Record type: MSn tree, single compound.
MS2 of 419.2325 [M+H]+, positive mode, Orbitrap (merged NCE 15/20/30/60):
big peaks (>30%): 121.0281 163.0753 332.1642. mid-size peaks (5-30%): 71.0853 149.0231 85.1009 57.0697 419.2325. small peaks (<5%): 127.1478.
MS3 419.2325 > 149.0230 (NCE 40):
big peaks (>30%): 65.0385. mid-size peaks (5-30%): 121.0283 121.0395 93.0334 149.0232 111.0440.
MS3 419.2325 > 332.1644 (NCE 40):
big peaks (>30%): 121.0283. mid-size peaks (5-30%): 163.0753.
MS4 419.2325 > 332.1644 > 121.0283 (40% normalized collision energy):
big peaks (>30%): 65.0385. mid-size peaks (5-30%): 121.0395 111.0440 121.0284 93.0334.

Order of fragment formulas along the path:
C26H31N2O3+ -(C4H9NO)-> C22H22NO2+ -(C15H17N)-> C7H5O2+
Question: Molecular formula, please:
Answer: C26H30N2O3
Question: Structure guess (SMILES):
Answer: CC(C)Oc1ccc(C(=O)NCC(c2cccc3ccccc23)N2CCOCC2)cc1
